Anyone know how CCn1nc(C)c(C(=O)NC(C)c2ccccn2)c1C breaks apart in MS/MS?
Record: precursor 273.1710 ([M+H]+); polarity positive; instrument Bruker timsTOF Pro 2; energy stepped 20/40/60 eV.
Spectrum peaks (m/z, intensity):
pico 123.056 intens. 68 <C6H7N2O+>, pico 151.087 intens. 100 <C8H11N2O+>, pico 273.172 intens. 2 <C15H21N4O+>
